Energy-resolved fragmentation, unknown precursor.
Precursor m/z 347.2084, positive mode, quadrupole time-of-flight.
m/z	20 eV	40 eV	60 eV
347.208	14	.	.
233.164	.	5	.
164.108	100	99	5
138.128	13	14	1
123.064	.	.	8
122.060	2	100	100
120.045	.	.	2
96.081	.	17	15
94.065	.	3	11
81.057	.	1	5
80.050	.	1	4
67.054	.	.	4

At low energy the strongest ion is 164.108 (C10H14NO+), but at high energy 122.060 (C7H8NO+) outgrows it.
How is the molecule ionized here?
[M+H]+
Determine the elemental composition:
C18H26N4O3
Structural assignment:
Cc1cc(C(=O)NC2COCC2Oc2cnn(C)c2)c(C)n1C(C)C
What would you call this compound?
2,5-dimethyl-N-[(3S,4S)-4-[(1-methyl-1H-pyrazol-4-yl)oxy]oxolan-3-yl]-1-(propan-2-yl)-1H-pyrrole-3-carboxamide
